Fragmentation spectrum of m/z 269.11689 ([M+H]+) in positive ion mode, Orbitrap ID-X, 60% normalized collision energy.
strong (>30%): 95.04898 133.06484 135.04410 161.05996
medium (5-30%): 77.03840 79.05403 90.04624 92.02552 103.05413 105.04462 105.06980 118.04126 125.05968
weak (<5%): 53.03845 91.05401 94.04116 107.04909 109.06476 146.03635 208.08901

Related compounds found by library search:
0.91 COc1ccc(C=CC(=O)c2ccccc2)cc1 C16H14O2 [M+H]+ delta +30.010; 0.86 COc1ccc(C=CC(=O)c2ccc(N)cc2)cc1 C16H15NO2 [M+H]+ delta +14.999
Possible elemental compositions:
C7H14F2N6O3 (+0.3 ppm), C17H16O3 (-1.2 ppm), C12H17ClN4O (+2.0 ppm), C12H25ClS2 (+3.7 ppm), C10H13FN6O2 (+4.5 ppm); 15 CHNOPSFCl formulas within 5 ppm
Which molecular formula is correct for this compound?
C17H16O3
Parent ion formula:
C17H17O3+
List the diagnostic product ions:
135.04410 = methylenedioxybenzyl or methoxybenzoyl; 77.03840 = phenyl
Functional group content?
ketone, methoxy, benzene ring
Identified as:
4,4'-Dimethoxychalcone
Report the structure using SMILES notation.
COc1ccc(C=CC(=O)c2ccc(OC)cc2)cc1
